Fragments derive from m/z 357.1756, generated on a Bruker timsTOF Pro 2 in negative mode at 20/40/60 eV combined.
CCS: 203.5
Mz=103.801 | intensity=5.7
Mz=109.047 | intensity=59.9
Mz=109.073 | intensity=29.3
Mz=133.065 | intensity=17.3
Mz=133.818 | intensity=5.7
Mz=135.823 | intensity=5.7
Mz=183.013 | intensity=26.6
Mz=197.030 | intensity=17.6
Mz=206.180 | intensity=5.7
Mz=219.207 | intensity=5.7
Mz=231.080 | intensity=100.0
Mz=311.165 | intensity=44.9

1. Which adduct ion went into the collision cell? [M-H]-
2. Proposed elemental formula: C19H23FN4O2
3. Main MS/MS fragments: 311.165 C18H20FN4-, 133.065 C9H9O-, 109.047 C7H6F-
4. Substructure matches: amide; lactam; benzene ring; imidazole; aryl fluoride
5. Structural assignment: C1(c2nccn2C)C(CNC(=O)c2cc(F)ccc2C)CC(=O)N1CC
